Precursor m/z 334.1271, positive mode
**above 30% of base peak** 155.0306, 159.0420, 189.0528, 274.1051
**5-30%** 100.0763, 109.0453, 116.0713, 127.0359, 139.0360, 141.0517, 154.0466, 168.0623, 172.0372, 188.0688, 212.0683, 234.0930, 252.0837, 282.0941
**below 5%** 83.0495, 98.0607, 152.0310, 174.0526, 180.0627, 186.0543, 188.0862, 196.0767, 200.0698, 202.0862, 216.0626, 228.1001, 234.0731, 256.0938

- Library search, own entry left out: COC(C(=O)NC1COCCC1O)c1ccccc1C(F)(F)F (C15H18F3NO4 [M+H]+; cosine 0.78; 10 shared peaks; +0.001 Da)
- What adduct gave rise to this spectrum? [M+H]+
- Candidate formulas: C15H18F3NO4 (+3.1 ppm), C15H22Cl2FN3 (+7.0 ppm), C8H15F4N7O3 (+7.7 ppm), C18H15N5O2 (-8.3 ppm), C11H20F4N3O2P (-9.3 ppm); 62 CHNOPSFCl formulas within 10 ppm
- Empirical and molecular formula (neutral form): C15H18F3NO4
- Give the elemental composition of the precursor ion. C15H19F3NO4+
- Functional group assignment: amide, alcohol, methoxy, benzene ring, pyrrolidine, trifluoromethyl
- 2D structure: O=C(C(OC)c1ccccc1C(F)(F)F)N1CC(O)CC1CO
- Instrument: Bruker timsTOF Pro 2
- Which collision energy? 40 eV
